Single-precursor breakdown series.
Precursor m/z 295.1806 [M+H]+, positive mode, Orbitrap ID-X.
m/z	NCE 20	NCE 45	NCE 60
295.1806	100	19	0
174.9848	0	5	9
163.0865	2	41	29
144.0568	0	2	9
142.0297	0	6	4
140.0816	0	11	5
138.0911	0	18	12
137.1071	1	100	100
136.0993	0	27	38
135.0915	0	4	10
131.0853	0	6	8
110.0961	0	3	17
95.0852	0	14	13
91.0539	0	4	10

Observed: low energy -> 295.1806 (C19H23N2O+) base peak; high energy -> 137.1071 (C8H13N2+) base peak.
1. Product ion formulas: 163.0865 C9H11N2O+; 137.1071 C8H13N2+; 136.0993 C8H12N2+; 135.0915 C8H11N2+; 91.0539 C7H7+
2. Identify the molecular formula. C19H22N2O
3. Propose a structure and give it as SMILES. Cc1cc(C)c(NC(=O)C2CC2c2ccccc2C)c(C)n1
